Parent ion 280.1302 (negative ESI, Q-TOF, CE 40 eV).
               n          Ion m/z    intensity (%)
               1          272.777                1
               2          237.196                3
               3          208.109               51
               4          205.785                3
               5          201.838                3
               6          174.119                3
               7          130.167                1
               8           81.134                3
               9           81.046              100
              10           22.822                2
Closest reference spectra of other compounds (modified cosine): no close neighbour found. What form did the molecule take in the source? [M-H]-. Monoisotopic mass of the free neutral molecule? 281.1376. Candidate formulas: C13H19N3O4 (-0.3 ppm), C14H15N7 (-5.0 ppm), C11H16FN7O (-9.1 ppm), C9H15N9O2 (+9.3 ppm); 17 CHNOPSFCl formulas within 10 ppm. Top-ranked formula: C13H19N3O4. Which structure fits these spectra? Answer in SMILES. Cn1nccc1C(=O)N(CCC(=O)O)CC1CCCO1.
